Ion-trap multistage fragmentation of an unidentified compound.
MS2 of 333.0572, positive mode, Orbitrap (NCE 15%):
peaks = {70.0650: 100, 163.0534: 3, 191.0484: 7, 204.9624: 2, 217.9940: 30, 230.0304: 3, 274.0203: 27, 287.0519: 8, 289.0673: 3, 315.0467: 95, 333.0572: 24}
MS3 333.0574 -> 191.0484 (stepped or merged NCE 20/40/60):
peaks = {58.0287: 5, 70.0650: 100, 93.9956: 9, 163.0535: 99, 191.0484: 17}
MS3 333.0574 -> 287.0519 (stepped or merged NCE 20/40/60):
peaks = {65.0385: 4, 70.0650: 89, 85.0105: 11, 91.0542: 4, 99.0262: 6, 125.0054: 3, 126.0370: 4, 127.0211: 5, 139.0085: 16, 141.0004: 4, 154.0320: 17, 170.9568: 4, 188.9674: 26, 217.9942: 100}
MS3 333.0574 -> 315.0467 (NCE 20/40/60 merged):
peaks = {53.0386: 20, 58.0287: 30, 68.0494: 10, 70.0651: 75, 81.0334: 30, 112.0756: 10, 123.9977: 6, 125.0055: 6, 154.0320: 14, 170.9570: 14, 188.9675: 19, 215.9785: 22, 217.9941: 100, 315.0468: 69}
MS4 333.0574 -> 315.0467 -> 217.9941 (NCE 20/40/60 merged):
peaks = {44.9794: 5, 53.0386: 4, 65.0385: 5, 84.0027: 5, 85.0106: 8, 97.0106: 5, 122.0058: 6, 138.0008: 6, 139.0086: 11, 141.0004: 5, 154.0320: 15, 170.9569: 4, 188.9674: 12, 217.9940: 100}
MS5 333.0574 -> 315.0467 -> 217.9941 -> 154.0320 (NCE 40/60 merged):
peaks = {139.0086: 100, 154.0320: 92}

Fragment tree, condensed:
C12H17N2O5S2+ -(C6H6O2S)-> C6H11N2O3S+
C12H17N2O5S2+ -(CH2O2)-> C11H15N2O3S2+
C12H17N2O5S2+ -(H2O)-> C12H15N2O4S2+ -(C5H7NO)-> C7H8NO3S2+
Q: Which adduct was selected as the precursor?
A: [M+H]+
Q: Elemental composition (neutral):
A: C12H16N2O5S2
Q: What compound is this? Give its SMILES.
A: CNC(=O)C1CCCN1S(=O)(=O)c1c(C)csc1C(=O)O
